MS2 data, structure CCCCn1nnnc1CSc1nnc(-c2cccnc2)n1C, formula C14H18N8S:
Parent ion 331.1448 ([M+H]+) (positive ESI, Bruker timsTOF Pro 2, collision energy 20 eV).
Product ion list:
331.1463/100 = C14H19N8S+
303.1396/33
288.1278/8
220.0656/10
205.0550/27 = C9H9N4S+
193.0548/23 = C8H9N4S+
132.0565/28
111.0925/96
